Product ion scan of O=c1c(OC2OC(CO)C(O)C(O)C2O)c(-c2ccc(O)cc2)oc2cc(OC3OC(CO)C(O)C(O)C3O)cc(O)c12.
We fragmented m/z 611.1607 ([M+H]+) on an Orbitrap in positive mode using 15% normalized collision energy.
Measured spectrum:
85.028; 32 C4H5O2+ | 145.049; 45 C6H9O4+ | 287.055; 1000 C15H11O6+ | 449.108; 997 C21H21O11+
